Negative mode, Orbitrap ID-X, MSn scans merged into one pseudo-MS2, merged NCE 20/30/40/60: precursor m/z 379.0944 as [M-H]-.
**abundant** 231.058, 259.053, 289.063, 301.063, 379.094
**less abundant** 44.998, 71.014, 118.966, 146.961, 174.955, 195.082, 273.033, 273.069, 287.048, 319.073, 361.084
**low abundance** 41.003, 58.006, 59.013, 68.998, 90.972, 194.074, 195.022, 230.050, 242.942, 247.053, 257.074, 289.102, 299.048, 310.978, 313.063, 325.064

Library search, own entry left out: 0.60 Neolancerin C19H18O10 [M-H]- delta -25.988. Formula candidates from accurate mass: C26H14F2O (+1.1 ppm), C12H18ClFN6O5 (+1.5 ppm), C19H21ClO6 (-2.6 ppm); 85 CHNOPSFCl formulas within 5 ppm. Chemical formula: C19H21ClO6. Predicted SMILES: c1cc(Cc2cc(C3OC(CO)C(O)C(O)C3O)ccc2Cl)ccc1O.
